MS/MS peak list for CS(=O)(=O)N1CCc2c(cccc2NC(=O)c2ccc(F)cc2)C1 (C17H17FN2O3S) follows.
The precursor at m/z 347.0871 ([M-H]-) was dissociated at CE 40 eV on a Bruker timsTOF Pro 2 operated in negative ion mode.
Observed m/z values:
63.9633 7
78.9743 21
78.9864 32
93.9974 100
95.0300 3
171.0552 7
249.0832 15
253.0789 10
267.0943 95
347.0865 7
Ion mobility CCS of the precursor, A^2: 179.2
